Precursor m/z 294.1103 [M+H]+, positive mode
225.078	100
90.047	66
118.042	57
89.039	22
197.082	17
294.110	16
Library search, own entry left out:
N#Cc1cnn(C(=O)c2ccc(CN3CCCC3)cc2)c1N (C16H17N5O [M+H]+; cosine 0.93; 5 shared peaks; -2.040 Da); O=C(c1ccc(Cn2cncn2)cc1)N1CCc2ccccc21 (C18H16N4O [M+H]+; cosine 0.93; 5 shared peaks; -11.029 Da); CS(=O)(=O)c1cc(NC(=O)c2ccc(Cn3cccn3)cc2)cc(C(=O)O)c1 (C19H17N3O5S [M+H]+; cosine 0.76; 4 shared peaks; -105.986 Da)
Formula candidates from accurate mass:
C7H17F2N3O7 (-1.5 ppm), C14H11N7O (+1.8 ppm), C12H16N5O2P (-3.9 ppm), C10H16F5NO3 (-6.9 ppm), C10H17ClFN5O2 (-8.4 ppm); 35 CHNOPSFCl formulas within 10 ppm
Anyone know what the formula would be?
C14H11N7O
Annotated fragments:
225.078 C12H9N4O+, 197.082 C11H9N4+, 90.047 C7H6+, 89.039 C7H5+
Proposed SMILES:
N#Cc1cnn(C(=O)c2ccc(Cn3cncn3)cc2)c1N
MS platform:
Bruker timsTOF Pro 2
Collision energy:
20/40/60 eV combined
CCS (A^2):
168.2
